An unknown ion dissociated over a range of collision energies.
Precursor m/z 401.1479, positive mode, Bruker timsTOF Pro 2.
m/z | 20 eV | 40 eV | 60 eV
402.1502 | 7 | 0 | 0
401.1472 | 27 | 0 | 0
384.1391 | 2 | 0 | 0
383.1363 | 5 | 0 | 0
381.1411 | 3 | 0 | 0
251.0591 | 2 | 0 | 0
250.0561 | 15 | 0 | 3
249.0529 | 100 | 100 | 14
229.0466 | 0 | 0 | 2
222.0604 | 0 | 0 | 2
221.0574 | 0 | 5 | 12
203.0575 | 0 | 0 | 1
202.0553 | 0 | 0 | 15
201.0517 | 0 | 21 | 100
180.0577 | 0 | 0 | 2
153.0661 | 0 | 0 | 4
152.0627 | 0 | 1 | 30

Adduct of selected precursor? [M+H]+. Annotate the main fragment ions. 249.0529 C14H8F3O+; 221.0574 C13H8F3+. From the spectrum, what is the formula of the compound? C22H19F3N2O2. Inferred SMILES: C(NC(=O)c1ccccc1-c1ccc(C(F)(F)F)cc1)c1noc2c1CCCC2.
